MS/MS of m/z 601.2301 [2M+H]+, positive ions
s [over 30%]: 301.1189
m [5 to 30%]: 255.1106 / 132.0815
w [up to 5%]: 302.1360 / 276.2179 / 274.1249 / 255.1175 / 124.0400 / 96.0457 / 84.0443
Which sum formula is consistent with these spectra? C16H16N2O4. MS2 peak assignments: 301.1189 C16H17N2O4+, 132.0815 C9H10N+, 124.0400 C6H6NO2+, 96.0457 C5H6NO+. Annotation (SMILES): Cc1nc(C)c(C(=O)N2Cc3ccccc3CC2C(=O)O)o1. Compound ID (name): 2-(2,4-dimethyl-1,3-oxazole-5-carbonyl)-1,2,3,4-tetrahydroisoquinoline-3-carboxylic acid. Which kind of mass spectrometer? Bruker timsTOF Pro 2. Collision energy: stepped 20/40/60 eV. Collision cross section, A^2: 240.8.
